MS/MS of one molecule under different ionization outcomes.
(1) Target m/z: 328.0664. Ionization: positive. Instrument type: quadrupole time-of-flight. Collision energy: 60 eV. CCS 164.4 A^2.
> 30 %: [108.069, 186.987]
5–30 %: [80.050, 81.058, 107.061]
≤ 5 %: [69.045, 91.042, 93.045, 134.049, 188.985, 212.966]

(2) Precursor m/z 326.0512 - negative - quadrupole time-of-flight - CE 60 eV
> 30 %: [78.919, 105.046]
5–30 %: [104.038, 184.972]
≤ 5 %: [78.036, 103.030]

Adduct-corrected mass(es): 327.0591 from 328.0664 as [M+H]+, 327.0585 from 326.0512 as [M-H]-.
1. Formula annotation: C13H18BrN3O2
2. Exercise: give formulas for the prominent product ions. from the [M-H]- precursor, 184.972 C6H6BrN2-; 105.046 C6H5N2-; 104.038 C6H4N2-; 78.919 Br-
3. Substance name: 1-(3-bromo-2-methylpyridin-4-yl)-3-[1-(methoxymethyl)cyclobutyl]urea
4. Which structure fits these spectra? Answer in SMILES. N(C(=O)Nc1ccnc(C)c1Br)C1(COC)CCC1
